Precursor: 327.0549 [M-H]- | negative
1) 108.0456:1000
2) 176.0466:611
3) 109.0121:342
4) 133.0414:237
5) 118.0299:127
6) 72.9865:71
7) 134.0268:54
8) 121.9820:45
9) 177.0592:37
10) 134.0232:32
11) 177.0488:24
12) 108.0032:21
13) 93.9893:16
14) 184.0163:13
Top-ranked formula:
C15H12N4O3S
Fragmentation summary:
134.0232 C7H4NO2-; 133.0414 C7H5N2O-; 121.9820 C4N3S-; 118.0299 C7H4NO-; 108.0456 C6H6NO-
Structure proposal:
Cc1cc(=O)c(C(=O)Nc2nnc(C=Cc3ccco3)s2)c[nH]1
Instrument:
Bruker timsTOF Pro 2
Which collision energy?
60 eV
CCS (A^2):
177.5
